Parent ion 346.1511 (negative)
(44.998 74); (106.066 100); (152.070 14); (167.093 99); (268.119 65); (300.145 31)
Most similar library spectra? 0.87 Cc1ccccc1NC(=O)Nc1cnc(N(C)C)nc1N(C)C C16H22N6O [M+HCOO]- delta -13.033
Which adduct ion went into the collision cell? [M+HCOO]-
Based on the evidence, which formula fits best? C15H19N5O2
Neutral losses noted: CH2O2 (formic acid from the adduct) to 300.145
Structure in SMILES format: c1nc(OC)nc(N(C)C)c1NC(=O)Nc1cccc(C)c1
Which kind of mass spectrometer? Orbitrap ID-X
Which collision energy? NCE 20%
